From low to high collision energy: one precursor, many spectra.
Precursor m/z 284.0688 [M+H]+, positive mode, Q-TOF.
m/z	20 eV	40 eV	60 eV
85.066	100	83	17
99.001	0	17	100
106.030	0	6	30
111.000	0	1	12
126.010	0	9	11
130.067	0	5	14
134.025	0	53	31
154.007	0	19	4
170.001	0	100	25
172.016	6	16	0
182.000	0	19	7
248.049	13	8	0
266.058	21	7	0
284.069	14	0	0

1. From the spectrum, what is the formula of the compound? C13H14ClNO4
2. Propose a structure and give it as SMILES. CC1CCC(C(=O)Nc2ccc(Cl)c(C(=O)O)c2)O1
